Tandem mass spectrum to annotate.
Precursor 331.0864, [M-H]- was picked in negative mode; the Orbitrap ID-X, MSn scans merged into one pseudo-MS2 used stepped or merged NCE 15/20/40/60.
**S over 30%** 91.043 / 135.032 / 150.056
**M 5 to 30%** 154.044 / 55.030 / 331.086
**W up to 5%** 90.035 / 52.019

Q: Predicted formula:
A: C15H16N4O3S
Q: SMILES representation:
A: COC(=O)c1ccc(NC(=O)Nc2c3c(nn2C)CSC3)cc1
